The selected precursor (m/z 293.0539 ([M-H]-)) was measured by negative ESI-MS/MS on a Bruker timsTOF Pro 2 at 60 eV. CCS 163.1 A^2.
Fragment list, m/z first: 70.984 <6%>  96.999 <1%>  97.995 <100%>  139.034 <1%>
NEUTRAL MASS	294.0609
FORMULA	C12H14N4OS2
PRECURSOR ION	C12H13N4OS2-
SMILES	CC(=O)Nc1nc(CSc2nccn2C2CC2)cs1
